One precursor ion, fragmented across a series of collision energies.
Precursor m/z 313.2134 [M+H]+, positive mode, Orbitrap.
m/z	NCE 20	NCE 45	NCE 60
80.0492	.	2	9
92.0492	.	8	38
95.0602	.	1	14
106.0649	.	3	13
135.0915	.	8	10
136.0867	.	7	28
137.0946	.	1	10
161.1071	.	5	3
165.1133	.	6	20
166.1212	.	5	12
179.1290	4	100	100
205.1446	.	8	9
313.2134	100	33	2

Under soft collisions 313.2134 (C17H25N6+) leads; under hard collisions 179.1290 (C9H15N4+) leads.
Formula: C17H24N6
Smiles: Cc1cc(N2CCN(Cc3ccncc3)CC2)nc(N(C)C)n1
